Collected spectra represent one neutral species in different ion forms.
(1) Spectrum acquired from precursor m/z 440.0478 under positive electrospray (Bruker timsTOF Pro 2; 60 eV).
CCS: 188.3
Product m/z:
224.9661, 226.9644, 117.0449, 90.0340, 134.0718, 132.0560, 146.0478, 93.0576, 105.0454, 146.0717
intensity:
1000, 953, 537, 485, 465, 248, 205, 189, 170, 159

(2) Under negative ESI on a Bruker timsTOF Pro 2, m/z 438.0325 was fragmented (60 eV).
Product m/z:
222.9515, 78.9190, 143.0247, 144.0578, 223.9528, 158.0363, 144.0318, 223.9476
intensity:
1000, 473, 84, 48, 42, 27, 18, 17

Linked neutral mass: 439.0405 from 440.0478 as [M+H]+; 439.0398 from 438.0325 as [M-H]-
Q: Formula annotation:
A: C18H14BrN7O2
Q: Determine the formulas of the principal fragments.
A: from the [M+H]+ precursor, 224.9661 C8H6BrN2O+; 117.0449 C7H5N2+; 93.0576 C6H7N+; 90.0340 C6H4N+
Q: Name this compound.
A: 3-(6-bromo-4-oxo-3,4-dihydroquinazolin-3-yl)-N-[3-(1H-1,2,3,4-tetrazol-1-yl)phenyl]propanamide
Q: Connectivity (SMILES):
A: O=C(CCn1cnc2ccc(Br)cc2c1=O)Nc1cccc(-n2cnnn2)c1
